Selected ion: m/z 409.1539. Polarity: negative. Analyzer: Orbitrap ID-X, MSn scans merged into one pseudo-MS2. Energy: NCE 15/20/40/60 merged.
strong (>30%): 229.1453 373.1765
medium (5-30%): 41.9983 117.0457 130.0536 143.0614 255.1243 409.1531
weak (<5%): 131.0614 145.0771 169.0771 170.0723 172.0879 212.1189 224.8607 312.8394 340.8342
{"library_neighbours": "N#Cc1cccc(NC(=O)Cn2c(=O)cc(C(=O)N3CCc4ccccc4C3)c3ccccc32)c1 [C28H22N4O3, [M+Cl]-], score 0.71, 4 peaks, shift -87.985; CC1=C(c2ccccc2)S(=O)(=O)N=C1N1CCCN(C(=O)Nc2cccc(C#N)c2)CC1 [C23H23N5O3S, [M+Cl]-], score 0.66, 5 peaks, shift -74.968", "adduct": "[M+Cl]-", "candidate_formulas": "C19H32FO2PS (+0.1 ppm), C11H28FN6O5P (+0.6 ppm), C21H22N6O (-2.7 ppm), C10H27FN8O4S (-4.0 ppm); 37 CHNOPSFCl formulas within 5 ppm", "formula": "C21H22N6O", "fragments": "373.1765 C21H21N6O-; 255.1243 C14H15N4O-; 229.1453 C13H17N4-; 117.0457 C7H5N2-; 41.9983 CNO-", "class": "Benzenoids > Benzene and substituted derivatives > N-phenylureas", "smiles": "CN1CCC(NC(=O)Nc2ccc(C#N)cc2)CC1c1nc2ccccc2[nH]1", "name": "Glasdegib"}
